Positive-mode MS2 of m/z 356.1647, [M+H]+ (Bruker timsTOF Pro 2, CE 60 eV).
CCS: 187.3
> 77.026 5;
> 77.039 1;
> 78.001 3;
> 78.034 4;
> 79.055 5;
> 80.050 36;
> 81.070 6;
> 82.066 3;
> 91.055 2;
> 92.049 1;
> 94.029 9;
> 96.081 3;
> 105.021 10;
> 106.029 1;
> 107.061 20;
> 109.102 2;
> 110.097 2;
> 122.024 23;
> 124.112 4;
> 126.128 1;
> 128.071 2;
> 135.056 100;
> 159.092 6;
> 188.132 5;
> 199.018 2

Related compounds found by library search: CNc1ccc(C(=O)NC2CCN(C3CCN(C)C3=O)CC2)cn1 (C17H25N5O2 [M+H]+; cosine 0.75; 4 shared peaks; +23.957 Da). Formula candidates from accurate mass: C16H25N3O4S (+2.4 ppm), C19H22ClN5 (+3.0 ppm), C11H23F2N7O2S (-7.8 ppm); 59 CHNOPSFCl formulas within 10 ppm. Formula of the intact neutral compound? C16H25N3O4S. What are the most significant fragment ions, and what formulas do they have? 135.056 C7H7N2O+; 107.061 C6H7N2+; 105.021 C6H3NO+; 81.070 C6H9+; 80.050 C5H6N+. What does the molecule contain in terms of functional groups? amide, methoxy, sulfonamide, pyridine, pyrrolidine. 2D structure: CCCC1(COC)CCCN1C(=O)c1ccc(S(=O)(=O)NC)nc1.
